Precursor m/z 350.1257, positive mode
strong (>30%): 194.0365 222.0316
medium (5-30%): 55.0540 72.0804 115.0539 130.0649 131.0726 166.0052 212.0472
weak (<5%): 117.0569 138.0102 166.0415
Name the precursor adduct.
[M+H]+
Neutral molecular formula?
C17H20ClN3O3
The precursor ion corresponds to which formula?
C17H21ClN3O3+
Determine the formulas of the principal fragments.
222.0316 C11H9ClNO2+, 194.0365 C10H9ClNO+, 72.0804 C4H10N+
Canonical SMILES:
CC1(C)CNC(=O)CN1C(=O)c1cc(N2CCCC2=O)ccc1Cl
MS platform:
Orbitrap ID-X
Collision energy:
NCE 60%
